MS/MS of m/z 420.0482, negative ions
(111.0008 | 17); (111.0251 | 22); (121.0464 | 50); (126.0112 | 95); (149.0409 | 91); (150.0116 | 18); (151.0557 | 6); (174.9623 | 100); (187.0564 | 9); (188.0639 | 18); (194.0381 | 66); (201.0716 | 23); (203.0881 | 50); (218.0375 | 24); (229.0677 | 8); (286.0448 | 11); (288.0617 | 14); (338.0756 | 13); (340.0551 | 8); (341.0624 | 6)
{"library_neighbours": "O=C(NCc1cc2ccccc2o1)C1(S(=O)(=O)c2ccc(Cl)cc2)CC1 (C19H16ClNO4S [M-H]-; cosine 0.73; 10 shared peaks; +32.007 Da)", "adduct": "[M-H]-", "neutral_mass": "421.0551", "formula": "C20H17ClFNO4S", "groups": "amide; sulfone; benzene ring; furan; aryl fluoride; aryl chloride", "name": "1-(4-chlorobenzenesulfonyl)-N-[(5-fluoro-3-methyl-1-benzofuran-2-yl)methyl]cyclopropane-1-carboxamide", "smiles": "Cc1c(CNC(=O)C2(S(=O)(=O)c3ccc(Cl)cc3)CC2)oc2ccc(F)cc12", "instrument": "Bruker timsTOF Pro 2", "collision_energy": "40 eV", "ccs": "193.3"}
